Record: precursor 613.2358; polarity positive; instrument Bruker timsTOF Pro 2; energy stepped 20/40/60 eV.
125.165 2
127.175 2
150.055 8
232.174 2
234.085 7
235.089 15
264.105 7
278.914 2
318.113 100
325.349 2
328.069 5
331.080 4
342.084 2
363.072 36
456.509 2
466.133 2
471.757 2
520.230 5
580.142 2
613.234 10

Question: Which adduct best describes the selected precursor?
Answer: [2M+Na]+
Question: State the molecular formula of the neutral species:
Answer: C15H18FNO4
Question: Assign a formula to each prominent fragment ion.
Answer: 150.055 C8H8NO2+
Question: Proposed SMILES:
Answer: COC(C)(C(=O)N1CCCC1C(=O)O)c1ccccc1F
